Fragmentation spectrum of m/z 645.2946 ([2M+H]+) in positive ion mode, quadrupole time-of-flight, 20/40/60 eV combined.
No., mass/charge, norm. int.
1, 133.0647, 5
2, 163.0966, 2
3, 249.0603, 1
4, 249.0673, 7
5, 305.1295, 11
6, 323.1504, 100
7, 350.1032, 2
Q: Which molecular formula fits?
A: C18H18N4O2
Q: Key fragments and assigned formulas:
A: 323.1504 C18H19N4O2+, 133.0647 C9H9O+
Q: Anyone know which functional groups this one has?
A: amide; phenol; benzene ring; pyridine; pyrazole
Q: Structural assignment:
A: Cc1nn(C)c2ncc(NC(=O)C3CCc4cccc(O)c43)cc12
